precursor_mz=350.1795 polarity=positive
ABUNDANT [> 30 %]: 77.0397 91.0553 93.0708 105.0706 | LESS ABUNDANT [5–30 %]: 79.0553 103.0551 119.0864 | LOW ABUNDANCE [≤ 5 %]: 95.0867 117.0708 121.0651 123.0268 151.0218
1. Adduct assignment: [M+H]+
2. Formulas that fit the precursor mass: C14H22F3N5O2 (-1.0 ppm), C15H26F2N3O2P (-2.4 ppm), C19H27NO3S (+3.0 ppm), C9H25F2N7O3S (+4.2 ppm), C11H23F4N5O3 (-4.2 ppm); 36 CHNOPSFCl formulas within 10 ppm
3. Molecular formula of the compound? C19H27NO3S
4. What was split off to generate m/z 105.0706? C11H19NO3S
5. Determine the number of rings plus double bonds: 7
6. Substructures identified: amide; sulfone; benzene ring
7. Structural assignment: Cc1ccccc1CC(C)(C)NC(=O)C1CC12CCS(=O)(=O)CC2
8. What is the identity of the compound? N-[2-methyl-1-(2-methylphenyl)propan-2-yl]-6,6-dioxo-6lambda6-thiaspiro[2.5]octane-1-carboxamide
9. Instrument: Bruker timsTOF Pro 2
10. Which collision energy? 60 eV
11. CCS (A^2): 180.5
